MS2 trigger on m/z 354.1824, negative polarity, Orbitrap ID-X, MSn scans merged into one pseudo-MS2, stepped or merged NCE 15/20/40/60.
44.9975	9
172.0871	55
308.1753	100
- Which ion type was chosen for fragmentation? [M+HCOO]-
- Formulas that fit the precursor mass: C19H23N3O (+0.3 ppm), C11H25ClFN7 (-0.7 ppm), C9H21F2N9O (+1.6 ppm), C14H23F4N3 (+4.5 ppm); 6 CHNOPSFCl formulas within 5 ppm
- Which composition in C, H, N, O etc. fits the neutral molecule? C19H23N3O
- Precursor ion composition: C20H24N3O3-
- Ring/double-bond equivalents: 10
- What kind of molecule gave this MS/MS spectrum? Organoheterocyclic compounds > Diazanaphthalenes > Benzodiazines
- Groups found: amide, benzene ring
- Identified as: 2-bicyclo[2.2.1]hept-2-yl-N-(2,3-dimethylquinoxalin-6-yl)acetamide
- Identify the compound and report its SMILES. Cc1nc2ccc(NC(=O)CC3CC4CCC3C4)cc2nc1C
